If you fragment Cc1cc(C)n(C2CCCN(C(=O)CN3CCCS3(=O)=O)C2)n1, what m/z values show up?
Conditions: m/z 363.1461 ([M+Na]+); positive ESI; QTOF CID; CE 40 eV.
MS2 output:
156.011:6 175.085:10[C8H12N2NaO+] 184.003:12[C5H7NNaO3S+] 200.114:7[C10H15N3Na+] 200.120:4 201.122:12 202.132:100[C10H17N3Na+] 267.076:14 271.152:67[C13H20N4NaO+] 272.151:7 297.169:9[C15H22N4NaO+] 363.146:79[C15H24N4NaO3S+]
